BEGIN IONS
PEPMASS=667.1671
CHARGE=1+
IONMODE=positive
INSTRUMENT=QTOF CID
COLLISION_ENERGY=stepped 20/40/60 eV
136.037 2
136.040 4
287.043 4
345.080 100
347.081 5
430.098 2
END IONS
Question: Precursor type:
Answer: [2M+Na]+
Question: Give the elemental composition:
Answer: C14H15FN4O2S
Question: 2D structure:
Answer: CC(=O)NCCC(=O)Nc1nnc(Cc2ccccc2F)s1
